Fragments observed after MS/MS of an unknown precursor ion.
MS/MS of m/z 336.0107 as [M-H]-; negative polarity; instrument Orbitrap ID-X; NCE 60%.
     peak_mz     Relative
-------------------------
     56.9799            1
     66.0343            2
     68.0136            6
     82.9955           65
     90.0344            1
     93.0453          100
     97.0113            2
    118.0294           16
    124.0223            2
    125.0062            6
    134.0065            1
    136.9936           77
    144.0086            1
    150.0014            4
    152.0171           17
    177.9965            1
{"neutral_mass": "337.0191", "precursor_ion": "C13H10N3O4S2-", "fragments": "136.9936 C6H3NOS-, 93.0453 C5H5N2-, 82.9955 C4H3S-", "formula": "C13H11N3O4S2", "rdbe": "10", "class": "Carboxylic acids and derivatives / Amino acids, peptides, and analogues", "groups": "amide, sulfonamide, pyridine, thiophene", "smiles": "CN1C(C(=O)Nc2ccccn2)=C(O)c2sccc2S1(=O)=O", "name": "tenoxicam"}
